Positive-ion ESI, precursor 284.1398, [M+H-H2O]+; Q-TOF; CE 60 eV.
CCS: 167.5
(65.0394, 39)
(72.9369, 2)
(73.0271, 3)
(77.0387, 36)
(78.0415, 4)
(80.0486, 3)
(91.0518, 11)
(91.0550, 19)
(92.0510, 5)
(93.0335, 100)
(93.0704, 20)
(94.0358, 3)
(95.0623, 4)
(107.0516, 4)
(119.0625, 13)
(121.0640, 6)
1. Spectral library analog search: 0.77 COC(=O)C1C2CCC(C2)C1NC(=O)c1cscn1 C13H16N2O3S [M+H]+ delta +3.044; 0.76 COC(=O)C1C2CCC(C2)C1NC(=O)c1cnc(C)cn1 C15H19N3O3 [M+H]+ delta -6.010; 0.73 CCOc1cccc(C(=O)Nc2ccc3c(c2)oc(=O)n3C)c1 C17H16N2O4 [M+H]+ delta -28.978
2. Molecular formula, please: C16H19N3O3
3. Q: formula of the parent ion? C16H18N3O2+
4. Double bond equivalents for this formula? 9
5. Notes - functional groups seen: carboxylic acid, amide, pyrimidine
6. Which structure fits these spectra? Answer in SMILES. O=C(NC1C2CCC(C2)C1C(=O)O)c1ccnc(C2CC2)n1
7. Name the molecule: rac-(1R,2S,3R,4S)-3-(2-cyclopropylpyrimidine-4-amido)bicyclo[2.2.1]heptane-2-carboxylic acid
